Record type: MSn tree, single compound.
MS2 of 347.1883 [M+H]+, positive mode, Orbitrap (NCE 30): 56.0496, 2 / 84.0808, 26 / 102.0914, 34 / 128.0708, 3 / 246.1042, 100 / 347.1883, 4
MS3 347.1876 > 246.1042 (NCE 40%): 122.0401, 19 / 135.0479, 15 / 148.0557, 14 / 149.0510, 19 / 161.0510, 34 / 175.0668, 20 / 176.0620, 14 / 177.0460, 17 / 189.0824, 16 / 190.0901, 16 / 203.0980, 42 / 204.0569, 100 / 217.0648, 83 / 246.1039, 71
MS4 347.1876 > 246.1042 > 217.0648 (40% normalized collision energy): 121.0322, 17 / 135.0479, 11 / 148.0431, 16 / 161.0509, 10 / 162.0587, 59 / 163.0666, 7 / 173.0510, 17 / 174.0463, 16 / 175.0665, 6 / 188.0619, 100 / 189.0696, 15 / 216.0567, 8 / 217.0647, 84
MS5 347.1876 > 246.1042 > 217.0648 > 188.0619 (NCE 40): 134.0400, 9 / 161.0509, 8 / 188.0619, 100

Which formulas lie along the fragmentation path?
C18H24FN4O2+ -(C5H11NO)-> C13H13FN3O+ -(C2H5)-> C11H8FN3O+ -(CHO)-> C10H7FN3+
Formula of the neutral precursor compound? C18H23FN4O2. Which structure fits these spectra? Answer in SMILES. c1c(F)cccc1-n1ncc(NC(=O)N2CCC(O)CC2)c1CCC.
